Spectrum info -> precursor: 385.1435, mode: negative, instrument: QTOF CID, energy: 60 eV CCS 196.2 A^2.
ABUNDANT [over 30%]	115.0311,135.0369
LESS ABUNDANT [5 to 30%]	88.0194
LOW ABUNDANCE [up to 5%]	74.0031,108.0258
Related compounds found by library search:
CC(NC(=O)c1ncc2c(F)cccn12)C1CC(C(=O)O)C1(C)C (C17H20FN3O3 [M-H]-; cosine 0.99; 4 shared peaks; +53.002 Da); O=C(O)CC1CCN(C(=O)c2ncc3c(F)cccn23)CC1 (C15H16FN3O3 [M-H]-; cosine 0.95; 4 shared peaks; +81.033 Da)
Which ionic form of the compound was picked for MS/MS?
[M-H]-
Determine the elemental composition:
C18H19FN6O3
Can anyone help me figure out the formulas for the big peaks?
135.0369 C7H4FN2-
Structure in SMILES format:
Cn1c(N2CCC(NC(=O)c3ncc4c(F)cccn34)C2)cc(=O)n(C)c1=O
